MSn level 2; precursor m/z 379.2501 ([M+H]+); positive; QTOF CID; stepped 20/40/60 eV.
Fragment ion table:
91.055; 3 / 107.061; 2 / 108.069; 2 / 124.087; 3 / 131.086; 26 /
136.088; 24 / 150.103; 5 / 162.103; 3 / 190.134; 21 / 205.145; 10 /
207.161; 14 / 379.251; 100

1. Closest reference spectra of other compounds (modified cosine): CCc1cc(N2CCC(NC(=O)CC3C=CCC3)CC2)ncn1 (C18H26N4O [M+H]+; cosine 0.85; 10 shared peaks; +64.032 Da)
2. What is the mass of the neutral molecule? 378.2420
3. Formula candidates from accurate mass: C21H35N2O2P (-2.1 ppm), C23H30N4O (+2.3 ppm), C18H36FN2O3P (-5.1 ppm), C22H34O5 (+5.8 ppm), C17H35FN4O2S (-9.7 ppm); 30 CHNOPSFCl formulas within 10 ppm
4. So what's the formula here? C23H30N4O
5. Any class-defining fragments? 91.055 = benzyl/tropylium
6. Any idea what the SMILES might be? n1c(N2CCC(NC(=O)CC3CCCc4ccccc43)CC2)cc(C)nc1C
7. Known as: N-[1-(2,6-dimethylpyrimidin-4-yl)piperidin-4-yl]-2-(1,2,3,4-tetrahydronaphthalen-1-yl)acetamide
